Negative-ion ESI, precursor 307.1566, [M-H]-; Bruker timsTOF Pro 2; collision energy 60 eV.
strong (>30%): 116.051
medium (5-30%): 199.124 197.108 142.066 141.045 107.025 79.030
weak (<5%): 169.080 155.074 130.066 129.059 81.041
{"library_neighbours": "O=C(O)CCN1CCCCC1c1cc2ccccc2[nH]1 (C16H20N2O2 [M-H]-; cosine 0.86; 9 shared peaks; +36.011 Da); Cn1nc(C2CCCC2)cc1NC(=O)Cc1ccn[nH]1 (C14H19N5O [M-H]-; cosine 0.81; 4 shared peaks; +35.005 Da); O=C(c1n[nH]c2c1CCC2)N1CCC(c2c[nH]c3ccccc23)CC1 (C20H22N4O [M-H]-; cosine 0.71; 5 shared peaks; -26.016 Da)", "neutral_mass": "308.1637", "formula": "C18H20N4O", "name": "2-(1H-imidazol-2-yl)-1-[2-(1H-indol-2-yl)piperidin-1-yl]ethan-1-one", "smiles": "O=C(Cc1ncc[nH]1)N1CCCCC1c1cc2ccccc2[nH]1"}
